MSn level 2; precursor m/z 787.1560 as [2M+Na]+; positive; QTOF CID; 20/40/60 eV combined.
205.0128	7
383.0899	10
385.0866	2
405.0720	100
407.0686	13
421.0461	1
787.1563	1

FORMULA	C17H19FN2O3S2
GROUPS	amide, sulfonamide, benzene ring, piperidine, thiophene, aryl fluoride
SMILES	CS(=O)(=O)NC1CCCN(C(=O)c2ccc(-c3ccccc3F)s2)C1
